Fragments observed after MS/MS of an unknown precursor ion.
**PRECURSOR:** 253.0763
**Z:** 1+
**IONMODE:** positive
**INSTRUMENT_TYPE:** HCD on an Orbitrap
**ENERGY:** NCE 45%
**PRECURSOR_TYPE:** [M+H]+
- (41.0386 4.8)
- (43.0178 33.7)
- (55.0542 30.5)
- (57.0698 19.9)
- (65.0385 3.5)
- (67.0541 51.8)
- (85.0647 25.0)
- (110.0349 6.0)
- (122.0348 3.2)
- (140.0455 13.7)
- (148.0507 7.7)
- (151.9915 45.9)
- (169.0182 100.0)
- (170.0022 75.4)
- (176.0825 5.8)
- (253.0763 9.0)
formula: C10H12N4O2S
groups: imidazole, pyrimidine
smiles: O=c1[nH]c(=S)n(CC2CCCO2)c2nc[nH]c12
